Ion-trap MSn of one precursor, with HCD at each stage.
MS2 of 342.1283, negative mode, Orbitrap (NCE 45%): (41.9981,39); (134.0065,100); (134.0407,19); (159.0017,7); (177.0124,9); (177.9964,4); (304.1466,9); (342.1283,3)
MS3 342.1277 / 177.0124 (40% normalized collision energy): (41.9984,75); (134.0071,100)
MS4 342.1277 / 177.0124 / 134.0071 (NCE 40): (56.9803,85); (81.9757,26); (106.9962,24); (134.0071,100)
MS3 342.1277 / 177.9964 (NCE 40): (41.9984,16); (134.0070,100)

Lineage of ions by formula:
C18H20N3O2S-, minus C10H15NO gives C8H5N2OS-, minus CHNO gives C7H4NS-
- Adduct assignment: [M-H]-
- Molecular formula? C18H21N3O2S
- Predicted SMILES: O=C(NC1CC(=O)N(C2CCCCC2)C1)c1cnc2ccsc2c1
